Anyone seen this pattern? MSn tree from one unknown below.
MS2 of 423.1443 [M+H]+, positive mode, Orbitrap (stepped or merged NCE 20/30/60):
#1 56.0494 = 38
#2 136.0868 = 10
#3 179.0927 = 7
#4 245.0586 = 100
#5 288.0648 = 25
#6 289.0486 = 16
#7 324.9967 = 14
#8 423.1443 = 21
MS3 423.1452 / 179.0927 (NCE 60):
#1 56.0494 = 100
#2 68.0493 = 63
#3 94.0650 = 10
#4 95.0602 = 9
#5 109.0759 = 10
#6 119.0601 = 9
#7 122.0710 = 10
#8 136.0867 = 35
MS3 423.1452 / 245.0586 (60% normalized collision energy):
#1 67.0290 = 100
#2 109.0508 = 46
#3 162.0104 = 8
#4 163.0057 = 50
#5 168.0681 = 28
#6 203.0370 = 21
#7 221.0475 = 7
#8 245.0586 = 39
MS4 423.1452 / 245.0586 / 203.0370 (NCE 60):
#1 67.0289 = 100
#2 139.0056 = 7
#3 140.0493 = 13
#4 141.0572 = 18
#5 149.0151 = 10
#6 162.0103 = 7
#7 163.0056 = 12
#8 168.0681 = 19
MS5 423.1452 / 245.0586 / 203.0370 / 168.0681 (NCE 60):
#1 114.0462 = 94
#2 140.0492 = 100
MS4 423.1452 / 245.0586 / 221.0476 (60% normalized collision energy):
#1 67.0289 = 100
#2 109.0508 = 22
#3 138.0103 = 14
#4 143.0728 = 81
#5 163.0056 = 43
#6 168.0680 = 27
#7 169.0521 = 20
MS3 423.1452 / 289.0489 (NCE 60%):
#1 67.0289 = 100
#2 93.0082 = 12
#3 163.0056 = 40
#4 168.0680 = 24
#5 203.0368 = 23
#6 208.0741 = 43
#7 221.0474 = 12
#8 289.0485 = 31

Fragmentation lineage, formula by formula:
C20H20ClN8O+, minus C12H9ClN4 gives C8H11N4O+
C20H20ClN8O+, minus C8H10N4O gives C12H10ClN4+, minus CH2N2 gives C11H8ClN2+, minus Cl gives C11H8N2+
What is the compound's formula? C20H19ClN8O. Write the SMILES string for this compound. n1c(C(=O)NN=Cc2c(C)nn(C)c2C)nn2c(C)cc(-c3ccc(Cl)cc3)nc12.
